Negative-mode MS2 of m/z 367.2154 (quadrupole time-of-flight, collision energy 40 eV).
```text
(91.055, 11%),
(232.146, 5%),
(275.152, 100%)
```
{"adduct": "[M-H]-", "neutral_mass": "368.2212", "formula": "C21H28N4O2", "smiles": "CCc1[nH]ncc1C(=O)N1CC(C)C(CCNC(=O)Cc2ccccc2)C1"}
